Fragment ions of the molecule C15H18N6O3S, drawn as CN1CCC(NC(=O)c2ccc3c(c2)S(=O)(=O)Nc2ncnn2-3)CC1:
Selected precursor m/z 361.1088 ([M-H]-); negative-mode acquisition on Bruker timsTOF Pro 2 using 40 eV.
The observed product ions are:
156.0442[126],
157.0520[296] C8H5N4-,
182.0451[35],
200.0590[265] C9H6N5O-,
226.0745[120] C11H8N5O-,
242.1290[60],
258.1251[76],
273.1364[273],
281.1184[88],
295.1284[31],
297.1473[1000] C15H17N6O-,
361.1094[142] C15H17N6O3S-
